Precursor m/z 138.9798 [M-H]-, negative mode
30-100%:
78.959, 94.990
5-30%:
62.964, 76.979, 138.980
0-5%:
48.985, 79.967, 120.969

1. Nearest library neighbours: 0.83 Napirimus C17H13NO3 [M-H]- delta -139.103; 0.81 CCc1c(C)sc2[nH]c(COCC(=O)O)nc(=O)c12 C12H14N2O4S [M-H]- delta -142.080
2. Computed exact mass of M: 139.9875
3. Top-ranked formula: C2H5O5P
4. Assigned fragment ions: 94.990 CH4O3P-; 78.959 O3P-; 76.979 CH2O2P-
5. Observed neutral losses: CO2 (carbon dioxide) to 94.990, C2H4O2 (acetic acid) to 78.959
6. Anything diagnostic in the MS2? 78.959 = metaphosphate
7. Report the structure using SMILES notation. P(=O)(O)(O)CC(=O)O
8. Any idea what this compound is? Phosphonoacetic acid
9. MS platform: Orbitrap ID-X, MSn scans merged into one pseudo-MS2
10. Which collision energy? stepped or merged NCE 20/30/40/60
